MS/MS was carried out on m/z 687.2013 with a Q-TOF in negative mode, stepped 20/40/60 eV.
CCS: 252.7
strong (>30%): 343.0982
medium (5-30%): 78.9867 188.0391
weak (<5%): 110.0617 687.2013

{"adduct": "[2M-H]-", "neutral_mass": "344.1042", "formula": "C14H20N2O6S", "fragments": "188.0391 C7H10NO3S-; 78.9867 CH3O2S-", "rdbe": "6", "smiles": "Cc1oc(CNC(=O)C2CCCCN2S(C)(=O)=O)cc1C(=O)O"}
